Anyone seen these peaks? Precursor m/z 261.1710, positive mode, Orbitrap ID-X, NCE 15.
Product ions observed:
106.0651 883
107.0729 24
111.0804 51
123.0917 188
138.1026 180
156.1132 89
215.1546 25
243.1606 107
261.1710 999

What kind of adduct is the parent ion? [M+H]+
m/z 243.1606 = C14H19N4+
Assigned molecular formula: C14H20N4O
Which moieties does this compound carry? alcohol, pyridine
Resolved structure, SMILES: CC(C)C(O)Cc1cn(C(C)c2ccccn2)nn1
